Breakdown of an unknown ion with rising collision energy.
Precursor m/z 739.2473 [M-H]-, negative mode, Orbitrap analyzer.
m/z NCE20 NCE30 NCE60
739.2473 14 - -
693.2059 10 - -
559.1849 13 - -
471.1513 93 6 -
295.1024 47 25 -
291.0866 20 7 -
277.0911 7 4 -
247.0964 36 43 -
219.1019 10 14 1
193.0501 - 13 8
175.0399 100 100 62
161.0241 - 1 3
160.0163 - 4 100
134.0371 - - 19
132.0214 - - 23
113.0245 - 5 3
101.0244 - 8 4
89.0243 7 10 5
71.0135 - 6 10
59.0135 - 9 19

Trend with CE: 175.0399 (C10H7O3-) dominant early, 160.0163 (C9H4O3-) dominant late.
fragments: 693.2059 C32H37O17-; 471.1513 C21H27O12-; 295.1024 C11H19O9-; 291.0866 C15H15O6-; 247.0964 C14H15O4-; 219.1019 C13H15O3-; 193.0501 C10H9O4-; 175.0399 C10H7O3-
formula: C34H44O18
smiles: COc1cc(C=CC(=O)OC(C)(C)C(OC2OC(CO)C(O)C(O)C2O)C(=O)OCc2ccc(OC3OC(CO)C(O)C(O)C3O)cc2)ccc1O
